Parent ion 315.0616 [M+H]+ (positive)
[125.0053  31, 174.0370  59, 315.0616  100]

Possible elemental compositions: C8H16ClN4O5P (-1.1 ppm), C16H14N2OS2 (-1.4 ppm), C8H16ClFN6S2 (-2.3 ppm), C16H8F6 (+4.2 ppm); 43 CHNOPSFCl formulas within 5 ppm. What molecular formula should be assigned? C16H14N2OS2. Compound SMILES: Cc1ccc(C(=O)NCc2cccnc2-c2ccsc2)s1. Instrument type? Orbitrap ID-X. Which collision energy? NCE 20.
